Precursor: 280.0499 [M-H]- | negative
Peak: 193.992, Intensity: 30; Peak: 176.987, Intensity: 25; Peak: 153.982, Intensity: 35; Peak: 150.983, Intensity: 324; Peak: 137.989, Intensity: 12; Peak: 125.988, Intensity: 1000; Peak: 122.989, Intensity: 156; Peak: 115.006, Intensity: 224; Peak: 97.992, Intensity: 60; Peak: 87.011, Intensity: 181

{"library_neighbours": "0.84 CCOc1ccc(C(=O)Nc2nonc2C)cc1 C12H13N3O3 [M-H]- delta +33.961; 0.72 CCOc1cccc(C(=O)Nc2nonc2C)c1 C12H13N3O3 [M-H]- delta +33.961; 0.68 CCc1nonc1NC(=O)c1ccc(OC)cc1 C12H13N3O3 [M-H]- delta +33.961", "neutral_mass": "281.0567", "formula": "C12H12ClN3O3", "precursor_ion": "C12H11ClN3O3-", "smiles": "COc1ccc(C(=O)Nc2nonc2CC)cc1Cl", "instrument": "Bruker timsTOF Pro 2", "collision_energy": "60 eV", "ccs": "163.7"}
